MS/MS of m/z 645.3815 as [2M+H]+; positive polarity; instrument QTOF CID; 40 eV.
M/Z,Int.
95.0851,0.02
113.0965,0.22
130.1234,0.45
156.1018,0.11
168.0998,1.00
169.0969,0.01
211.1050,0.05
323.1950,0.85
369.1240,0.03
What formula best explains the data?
C15H25F3N2O2
What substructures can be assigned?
urea; trifluoromethyl
Resolved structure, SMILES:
CC(NC(=O)NC1CCCC(C(F)(F)F)C1)C1CCOCC1
